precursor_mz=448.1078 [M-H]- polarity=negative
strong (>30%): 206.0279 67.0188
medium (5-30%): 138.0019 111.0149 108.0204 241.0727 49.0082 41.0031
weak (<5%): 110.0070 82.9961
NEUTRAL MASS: 449.1158
FORMULA: C22H19N5O4S
FRAGMENTS: 241.0727 C12H9N4O2-, 206.0279 C10H8NO2S-, 138.0019 C6H4NOS-, 111.0149 C5H5NS-, 108.0204 C4H2N3O-, 67.0188 C4H3O-, 49.0082 C4H-
SMILES: Cc1cc(NC(=O)c2ccco2)sc1C(=O)NC(C(=O)Nc1cn[nH]c1)c1ccccc1
INSTRUMENT: Orbitrap ID-X, MSn scans merged into one pseudo-MS2
COLLISION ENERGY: stepped or merged NCE 20/30/40/60
